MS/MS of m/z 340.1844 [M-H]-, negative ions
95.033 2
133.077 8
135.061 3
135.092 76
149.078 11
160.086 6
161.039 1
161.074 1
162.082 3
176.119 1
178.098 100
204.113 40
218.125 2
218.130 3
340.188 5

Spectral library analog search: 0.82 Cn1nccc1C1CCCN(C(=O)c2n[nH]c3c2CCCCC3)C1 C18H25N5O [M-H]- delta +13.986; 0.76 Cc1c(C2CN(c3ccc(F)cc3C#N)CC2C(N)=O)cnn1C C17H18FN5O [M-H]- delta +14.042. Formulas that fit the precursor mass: C19H29ClFNO (-1.4 ppm), C14H26F3N3O3 (-2.8 ppm), C20H24FN3O (+3.9 ppm), C23H23N3 (+7.3 ppm); 30 CHNOPSFCl formulas within 10 ppm. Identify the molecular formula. C20H24FN3O. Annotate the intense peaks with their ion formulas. 178.098 C9H12N3O-, 162.082 C9H10N2O-, 149.078 C10H10F-, 135.092 C8H11N2-, 133.077 C8H9N2-. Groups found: amide, benzene ring, pyrrolidine, pyrazole, aryl fluoride. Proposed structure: CC1CCc2n[nH]c(C(=O)N3CC(c4ccc(F)cc4)CC3C)c2C1. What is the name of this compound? 3-[4-(4-fluorophenyl)-2-methylpyrrolidine-1-carbonyl]-5-methyl-4,5,6,7-tetrahydro-2H-indazole. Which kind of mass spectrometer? Bruker timsTOF Pro 2. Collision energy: 40 eV. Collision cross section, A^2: 192.2.
